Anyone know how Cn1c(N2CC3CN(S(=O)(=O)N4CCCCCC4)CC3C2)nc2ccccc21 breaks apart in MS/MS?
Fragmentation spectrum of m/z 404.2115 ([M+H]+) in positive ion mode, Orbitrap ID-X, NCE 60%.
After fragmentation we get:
# dominant [>30%]
94.0650 [C6H8N+], 146.0838, 148.0869 [C8H10N3+], 160.0869 [C9H10N3+], 198.1025 [C12H12N3+]
# intermediate [5-30%]
146.0713 [C8H8N3+], 147.0790 [C8H9N3+], 160.0998, 161.0947 [C9H11N3+], 162.1026 [C9H12N3+], 172.0870 [C10H10N3+], 174.1027 [C10H12N3+], 183.0918 [C12H11N2+], 184.0869 [C11H10N3+], 186.1026 [C11H12N3+], 187.1103 [C11H13N3+], 199.1104 [C12H13N3+], 200.1182 [C12H14N3+], 201.1135, 241.1445 [C14H17N4+]
